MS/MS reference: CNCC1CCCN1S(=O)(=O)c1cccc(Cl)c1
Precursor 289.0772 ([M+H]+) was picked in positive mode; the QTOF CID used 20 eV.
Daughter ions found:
INTENSE [30-100%] at m/z 258.0355 [C11H13ClNO2S+] / 289.0775 [C12H18ClN2O2S+].
MODERATE [5-30%] at m/z 98.0967 [C6H12N+] / 174.9618 [C6H4ClO2S+] / 203.9885 [C7H7ClNO2S+].
FAINT [0-5%] at m/z 84.0806 [C5H10N+].
CCS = 164.1
